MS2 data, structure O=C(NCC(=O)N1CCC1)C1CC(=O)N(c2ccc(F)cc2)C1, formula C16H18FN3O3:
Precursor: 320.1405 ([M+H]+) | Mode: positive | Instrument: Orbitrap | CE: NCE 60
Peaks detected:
strong (>30%): 58.0648 [C3H8N+] 124.0553 [C7H7FN+]
medium (5-30%): 178.0662 [C10H9FNO+] 70.0648 [C4H8N+] 112.0389 [C5H6NO2+] 84.0440 [C4H6NO+] 122.0397 [C7H5FN+] 98.0596 [C5H8NO+]
weak (<5%): 115.0862 [C5H11N2O+] 150.0711 [C9H9FN+] 206.0615 [C11H9FNO2+] 41.0384 [C3H5+] 42.0337 [C2H4N+] 130.0494
